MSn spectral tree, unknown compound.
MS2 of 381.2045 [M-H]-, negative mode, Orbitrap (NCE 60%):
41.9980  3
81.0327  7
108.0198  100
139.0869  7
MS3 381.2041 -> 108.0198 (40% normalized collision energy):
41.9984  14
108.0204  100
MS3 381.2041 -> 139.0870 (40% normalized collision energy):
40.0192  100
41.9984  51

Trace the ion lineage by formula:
C20H25N6O2- -(C16H23N3O)-> C4H2N3O-
C20H25N6O2- -(C13H14N4O)-> C7H11N2O-
formula: C20H26N6O2
smiles: O=C(Nc1cnn(Cc2ccncc2)c1)C1CCCN(C(=O)N2CCCC2)C1
